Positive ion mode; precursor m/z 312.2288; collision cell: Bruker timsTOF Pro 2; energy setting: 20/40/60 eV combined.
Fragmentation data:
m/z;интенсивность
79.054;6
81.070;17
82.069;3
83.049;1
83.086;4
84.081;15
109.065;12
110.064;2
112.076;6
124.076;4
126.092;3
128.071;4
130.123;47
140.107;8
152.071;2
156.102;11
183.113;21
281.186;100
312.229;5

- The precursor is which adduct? [M+H]+
- What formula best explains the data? C16H29N3O3
- Structure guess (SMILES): CCOCC1CCN(C(=O)NC2CCCCC2C(=O)NC)C1
- Which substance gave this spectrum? 3-(ethoxymethyl)-N-[2-(methylcarbamoyl)cyclohexyl]pyrrolidine-1-carboxamide
